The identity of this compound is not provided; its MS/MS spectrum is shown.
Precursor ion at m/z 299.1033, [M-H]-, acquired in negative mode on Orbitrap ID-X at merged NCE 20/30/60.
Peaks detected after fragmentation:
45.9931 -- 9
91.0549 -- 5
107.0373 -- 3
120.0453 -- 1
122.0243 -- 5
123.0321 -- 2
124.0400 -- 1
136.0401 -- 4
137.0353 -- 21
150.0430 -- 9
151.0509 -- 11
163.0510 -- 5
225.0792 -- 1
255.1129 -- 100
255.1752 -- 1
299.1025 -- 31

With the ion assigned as [M-H]-, the free molecule has mass 299.1033 + 1.0073 = 300.1106.
Of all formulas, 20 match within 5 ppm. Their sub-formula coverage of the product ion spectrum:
C8H20N4O6S +0.7 ppm, 62%
C11H17ClN6O2 +1.4 ppm, 100%
C16H16N2O4 -1.4 ppm, 100%
C8H18ClFN6O3 -2.4 ppm, 70%
Tied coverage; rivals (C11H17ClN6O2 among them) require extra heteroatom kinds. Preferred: C16H16N2O4, -1.4 ppm, RDBE 10.
Product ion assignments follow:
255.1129 C15H15N2O2-, loss of carbon dioxide (CO2)
151.0509 C7H7N2O2-, loss of C9H8O2
150.0430 C7H6N2O2-, loss of C9H9O2
137.0353 C6H5N2O2-, loss of C10H10O2
45.9931 NO2-, loss of C16H15NO2
On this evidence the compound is NPPB (C16H16N2O4), SMILES O=C(O)c1cc([N+](=O)[O-])ccc1NCCCc1ccccc1.
